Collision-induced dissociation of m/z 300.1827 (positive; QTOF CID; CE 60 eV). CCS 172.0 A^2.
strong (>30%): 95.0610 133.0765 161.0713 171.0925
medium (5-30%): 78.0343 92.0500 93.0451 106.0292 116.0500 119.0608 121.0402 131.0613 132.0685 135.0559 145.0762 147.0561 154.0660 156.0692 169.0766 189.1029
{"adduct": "[M+H]+", "formula": "C16H21N5O", "groups": "amide; pyridine; piperidine; pyrazole", "smiles": "CC(NC(=O)c1cccnc1N1CCCCC1)c1cn[nH]c1"}
